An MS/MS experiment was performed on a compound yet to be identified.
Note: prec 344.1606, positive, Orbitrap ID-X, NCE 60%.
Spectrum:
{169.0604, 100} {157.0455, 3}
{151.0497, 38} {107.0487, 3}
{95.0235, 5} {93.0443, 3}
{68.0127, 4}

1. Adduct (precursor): [M+H]+
2. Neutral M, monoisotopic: 343.1532
3. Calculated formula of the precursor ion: C18H22N3O4+
4. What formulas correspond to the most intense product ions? 151.0497 C7H7N2O2+, 95.0235 C4H3N2O+
5. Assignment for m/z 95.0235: C4H3N2O+
6. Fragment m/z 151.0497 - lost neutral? C11H15NO2
7. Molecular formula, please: C18H21N3O4
8. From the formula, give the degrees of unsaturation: 10
9. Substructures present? ester, amide, benzene ring, pyrazole
10. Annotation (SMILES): CCCCOC(=O)c1ccc(NC(=O)c2cc3n(n2)CCCO3)cc1
